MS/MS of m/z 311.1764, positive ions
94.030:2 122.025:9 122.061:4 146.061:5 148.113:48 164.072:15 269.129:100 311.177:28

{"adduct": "[M+H]+", "formula": "C19H22N2O2", "smiles": "Cc1cc2c(cc1C)N(C(=O)c1ncccc1OC(C)C)CC2", "instrument": "Bruker timsTOF Pro 2", "collision_energy": "20 eV", "ccs": "174.7"}
